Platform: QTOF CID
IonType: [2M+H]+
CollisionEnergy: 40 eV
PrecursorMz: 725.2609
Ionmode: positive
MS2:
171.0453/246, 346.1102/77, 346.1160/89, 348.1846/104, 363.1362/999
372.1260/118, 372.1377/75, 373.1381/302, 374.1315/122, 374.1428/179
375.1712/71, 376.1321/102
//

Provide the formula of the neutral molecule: C21H18N2O4. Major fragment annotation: 346.1102 C21H16NO4+, 171.0453 C11H7O2+. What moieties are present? amide, phenol, carbamate, benzene ring. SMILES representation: O=C(NCc1cccc(N2CCOC2=O)c1)c1cc2ccccc2cc1O.
